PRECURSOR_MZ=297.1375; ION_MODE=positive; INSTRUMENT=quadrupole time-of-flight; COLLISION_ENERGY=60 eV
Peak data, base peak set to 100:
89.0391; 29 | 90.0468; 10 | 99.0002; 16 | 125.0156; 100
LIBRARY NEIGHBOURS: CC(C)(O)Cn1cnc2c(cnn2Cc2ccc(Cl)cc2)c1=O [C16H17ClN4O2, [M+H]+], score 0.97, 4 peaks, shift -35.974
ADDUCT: [M+H]+
FORMULA: C15H21ClN2O2
FRAGMENTS: 125.0156 C7H6Cl+; 90.0468 C7H6+; 89.0391 C7H5+
DIAGNOSTIC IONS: 125.0156 = chlorobenzyl
SMILES: CC1CN(C(=O)COCc2ccccc2Cl)CC(C)N1
NAME: 2-[(2-chlorophenyl)methoxy]-1-(3,5-dimethylpiperazin-1-yl)ethan-1-one
